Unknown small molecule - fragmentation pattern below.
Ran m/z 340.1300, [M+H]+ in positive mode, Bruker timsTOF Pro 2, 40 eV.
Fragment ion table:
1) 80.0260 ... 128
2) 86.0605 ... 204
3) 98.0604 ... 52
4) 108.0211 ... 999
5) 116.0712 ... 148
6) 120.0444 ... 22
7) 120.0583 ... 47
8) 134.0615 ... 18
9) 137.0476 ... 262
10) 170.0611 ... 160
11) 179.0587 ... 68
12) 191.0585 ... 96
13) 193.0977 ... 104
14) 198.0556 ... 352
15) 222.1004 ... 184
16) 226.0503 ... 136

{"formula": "C18H17N3O4", "smiles": "CNC(=O)C1CN(C(=O)c2ccc(COc3ccccc3C#N)o2)C1"}
